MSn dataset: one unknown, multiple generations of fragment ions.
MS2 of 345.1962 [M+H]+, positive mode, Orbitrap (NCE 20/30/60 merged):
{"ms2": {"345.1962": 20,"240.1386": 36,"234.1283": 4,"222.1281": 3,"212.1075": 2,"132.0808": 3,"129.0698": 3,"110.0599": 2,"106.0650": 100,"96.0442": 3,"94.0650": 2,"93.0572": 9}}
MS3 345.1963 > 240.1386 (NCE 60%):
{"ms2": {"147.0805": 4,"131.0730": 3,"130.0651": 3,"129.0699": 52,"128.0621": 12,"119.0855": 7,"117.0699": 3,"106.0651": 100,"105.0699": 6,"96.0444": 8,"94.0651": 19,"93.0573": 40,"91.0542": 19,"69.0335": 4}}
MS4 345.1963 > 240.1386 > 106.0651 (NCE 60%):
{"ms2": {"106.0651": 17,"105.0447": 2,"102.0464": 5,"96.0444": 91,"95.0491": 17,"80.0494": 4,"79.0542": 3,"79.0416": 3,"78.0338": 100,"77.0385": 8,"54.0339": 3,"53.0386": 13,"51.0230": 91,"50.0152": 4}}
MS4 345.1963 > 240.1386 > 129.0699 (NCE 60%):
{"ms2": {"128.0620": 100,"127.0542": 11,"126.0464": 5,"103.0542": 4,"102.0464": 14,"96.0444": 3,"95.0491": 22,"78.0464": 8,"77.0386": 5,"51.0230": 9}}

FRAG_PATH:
C23H25N2O+ -(C7H7N)-> C16H18NO+ -(C9H10O)-> C7H8N+
C23H25N2O+ -(C7H7N)-> C16H18NO+ -(C6H9NO)-> C10H9+
1. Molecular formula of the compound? C23H24N2O
2. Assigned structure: c1(CCC(C)(CCc2ccccn2)C(=O)c2ccccc2)ccccn1
